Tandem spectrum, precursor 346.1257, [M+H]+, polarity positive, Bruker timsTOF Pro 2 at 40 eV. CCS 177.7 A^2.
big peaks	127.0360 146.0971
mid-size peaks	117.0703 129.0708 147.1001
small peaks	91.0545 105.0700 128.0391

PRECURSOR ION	C19H18F2NO3+
FRAGMENTS	127.0360 C7H5F2+, 117.0703 C9H9+, 105.0700 C8H9+
DIAGNOSTIC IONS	91.0545 = benzyl/tropylium
FORMULA	C19H17F2NO3
RDBE	11
GROUPS	carboxylic acid; amide; benzene ring; pyrrolidine; aryl fluoride
SMILES	O=C(Cc1cc(F)ccc1F)N1CCC(C(=O)O)(c2ccccc2)C1
NAME	1-[2-(2,5-difluorophenyl)acetyl]-3-phenylpyrrolidine-3-carboxylic acid
